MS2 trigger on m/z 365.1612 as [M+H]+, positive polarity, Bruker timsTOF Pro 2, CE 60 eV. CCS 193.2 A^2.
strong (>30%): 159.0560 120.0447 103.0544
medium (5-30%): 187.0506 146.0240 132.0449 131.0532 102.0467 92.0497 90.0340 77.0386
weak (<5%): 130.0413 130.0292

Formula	C20H20N4O3
Smiles	CCCNC(=O)c1ccccc1NC(=O)Cc1n[nH]c(=O)c2ccccc12
